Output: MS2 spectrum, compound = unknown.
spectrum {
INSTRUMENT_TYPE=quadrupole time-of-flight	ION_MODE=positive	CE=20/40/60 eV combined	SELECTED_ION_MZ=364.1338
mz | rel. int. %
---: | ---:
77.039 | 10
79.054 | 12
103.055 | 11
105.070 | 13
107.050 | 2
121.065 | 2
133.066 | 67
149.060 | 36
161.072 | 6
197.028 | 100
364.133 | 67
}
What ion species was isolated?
[M+H]+
Provide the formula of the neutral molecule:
C17H21N3O4S
Deduced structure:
CC1Cc2cc(S(=O)(=O)Nc3nnc(CC4CCCC4)o3)ccc2O1
